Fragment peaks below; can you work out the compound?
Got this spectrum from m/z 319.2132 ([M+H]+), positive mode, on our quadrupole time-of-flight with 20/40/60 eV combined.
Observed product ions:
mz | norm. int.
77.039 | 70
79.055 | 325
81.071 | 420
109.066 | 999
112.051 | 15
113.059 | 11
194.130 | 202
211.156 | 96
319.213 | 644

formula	C17H26N4O2
smiles	CC(C(=O)NC1CCCCC1Cc1n[nH]c(=O)n1C)=C1CCC1
